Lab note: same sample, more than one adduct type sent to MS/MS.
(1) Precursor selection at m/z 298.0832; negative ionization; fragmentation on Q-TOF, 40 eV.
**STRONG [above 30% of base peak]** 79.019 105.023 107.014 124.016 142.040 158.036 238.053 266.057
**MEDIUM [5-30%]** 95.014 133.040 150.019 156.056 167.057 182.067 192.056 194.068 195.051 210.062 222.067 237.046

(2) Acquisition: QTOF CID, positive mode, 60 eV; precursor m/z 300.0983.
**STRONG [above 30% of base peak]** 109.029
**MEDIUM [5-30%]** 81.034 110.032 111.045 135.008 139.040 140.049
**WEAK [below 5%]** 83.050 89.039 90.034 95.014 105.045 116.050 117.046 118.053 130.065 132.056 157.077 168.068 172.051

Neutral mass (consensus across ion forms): 299.0905 from 298.0832 as [M-H]-; 299.0910 from 300.0983 as [M+H]+
{"formula": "C15H13N3O4", "fragments": "from the [M-H]- precursor, 266.057 C14H8N3O3-, 158.036 C8H4N3O-, 107.014 C6H3O2-, 105.023 C6H3NO-, 79.019 C5H3O-", "smiles": "COC(=O)Cc1occc1C(=O)Nc1ccc2[nH]ncc2c1"}
